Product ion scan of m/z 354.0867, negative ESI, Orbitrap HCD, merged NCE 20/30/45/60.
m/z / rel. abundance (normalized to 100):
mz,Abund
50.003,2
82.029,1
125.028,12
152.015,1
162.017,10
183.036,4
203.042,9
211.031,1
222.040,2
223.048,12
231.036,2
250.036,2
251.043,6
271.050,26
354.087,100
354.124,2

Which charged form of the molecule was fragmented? [M-H]-
What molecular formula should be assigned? C16H13F4N3O2
Predicted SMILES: n1cc(C(F)(F)F)ccc1Oc1ccc(NC(=O)C2(N)CC2)cc1F
